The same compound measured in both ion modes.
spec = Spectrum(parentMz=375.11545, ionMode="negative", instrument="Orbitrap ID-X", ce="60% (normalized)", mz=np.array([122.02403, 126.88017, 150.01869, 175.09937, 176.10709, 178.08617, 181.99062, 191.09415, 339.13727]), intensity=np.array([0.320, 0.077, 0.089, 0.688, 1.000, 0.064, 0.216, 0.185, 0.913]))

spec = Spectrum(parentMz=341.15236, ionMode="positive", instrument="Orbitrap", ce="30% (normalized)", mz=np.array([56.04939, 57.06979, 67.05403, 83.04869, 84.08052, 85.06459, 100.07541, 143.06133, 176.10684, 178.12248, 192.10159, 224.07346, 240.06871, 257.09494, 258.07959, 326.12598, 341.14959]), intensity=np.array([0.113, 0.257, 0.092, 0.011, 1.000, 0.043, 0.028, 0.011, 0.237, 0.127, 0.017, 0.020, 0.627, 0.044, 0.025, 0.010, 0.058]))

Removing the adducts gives 340.1460 from 375.11545 as [M+Cl]-; 340.1451 from 341.15236 as [M+H]+.
FORMULA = C16H24N2O4S
FRAGMENTS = from the [M+H]+ precursor, 240.06871 C11H14NO3S+; 178.12248 C11H16NO+; 176.10684 C11H14NO+; 84.08052 C5H10N+; 57.06979 C4H9+
SMILES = CC(C)(C)C(=O)Nc1ccc(S(=O)(=O)NCC2CCCO2)cc1
